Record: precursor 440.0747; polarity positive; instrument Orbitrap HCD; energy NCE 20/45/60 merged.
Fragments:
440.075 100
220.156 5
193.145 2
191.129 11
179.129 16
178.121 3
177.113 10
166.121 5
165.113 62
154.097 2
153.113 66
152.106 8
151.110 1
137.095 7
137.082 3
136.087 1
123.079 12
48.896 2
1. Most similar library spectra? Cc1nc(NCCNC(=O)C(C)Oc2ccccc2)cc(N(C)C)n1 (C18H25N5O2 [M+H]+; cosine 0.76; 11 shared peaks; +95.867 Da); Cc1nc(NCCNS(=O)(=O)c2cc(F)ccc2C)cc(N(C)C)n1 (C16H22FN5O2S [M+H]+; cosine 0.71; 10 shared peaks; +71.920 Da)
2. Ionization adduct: [M+H]+
3. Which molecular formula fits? C17H22BrN5O2S
4. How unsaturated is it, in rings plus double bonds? 9
5. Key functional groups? sulfonamide; benzene ring; piperazine; pyrimidine; aryl bromide
6. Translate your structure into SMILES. Cc1cc(N(C)C)nc(N2CCN(S(=O)(=O)c3ccc(Br)cc3)CC2)n1
